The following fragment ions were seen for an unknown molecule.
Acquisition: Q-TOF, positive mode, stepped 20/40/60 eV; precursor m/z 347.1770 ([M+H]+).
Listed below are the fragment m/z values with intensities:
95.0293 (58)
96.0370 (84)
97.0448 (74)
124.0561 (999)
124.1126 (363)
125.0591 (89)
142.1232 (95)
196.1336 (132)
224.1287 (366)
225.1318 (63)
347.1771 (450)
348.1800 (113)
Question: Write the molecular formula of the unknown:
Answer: C19H23FN2O3
Question: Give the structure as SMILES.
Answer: O=C(C1CC(=O)N(c2ccc(F)cc2)C1)N1CCC(C2(O)CC2)CC1
